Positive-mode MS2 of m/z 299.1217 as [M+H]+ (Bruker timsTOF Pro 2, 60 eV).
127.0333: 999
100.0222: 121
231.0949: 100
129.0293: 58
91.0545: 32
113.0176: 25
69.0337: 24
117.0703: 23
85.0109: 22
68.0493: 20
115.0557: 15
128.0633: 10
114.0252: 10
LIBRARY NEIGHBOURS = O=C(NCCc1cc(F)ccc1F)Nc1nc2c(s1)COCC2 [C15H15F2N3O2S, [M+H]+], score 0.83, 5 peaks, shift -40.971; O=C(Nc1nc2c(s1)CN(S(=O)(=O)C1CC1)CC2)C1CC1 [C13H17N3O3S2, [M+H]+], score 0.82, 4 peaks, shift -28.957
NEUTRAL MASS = 298.1140
FORMULA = C17H18N2OS
NAME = N-(6-phenyl-4,5,6,7-tetrahydro-1,3-benzothiazol-2-yl)cyclopropanecarboxamide
SMILES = O=C(Nc1nc2c(s1)CC(c1ccccc1)CC2)C1CC1
